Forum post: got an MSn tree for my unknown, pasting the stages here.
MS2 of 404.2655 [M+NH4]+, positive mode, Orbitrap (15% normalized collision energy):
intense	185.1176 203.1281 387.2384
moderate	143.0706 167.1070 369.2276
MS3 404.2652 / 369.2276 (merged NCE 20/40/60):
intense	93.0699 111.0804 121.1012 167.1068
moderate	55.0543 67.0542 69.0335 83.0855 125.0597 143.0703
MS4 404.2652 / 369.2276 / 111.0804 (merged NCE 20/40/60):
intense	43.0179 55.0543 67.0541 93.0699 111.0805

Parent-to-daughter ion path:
C20H38NO7+, minus H5NO gives C20H33O6+, minus C13H22O5 gives C7H11O+
Formula: C20H34O7
Smiles: CC(O)CC1CCC(C(C)C(=O)OC(C)CC2CCC(C(C)C(=O)O)O2)O1
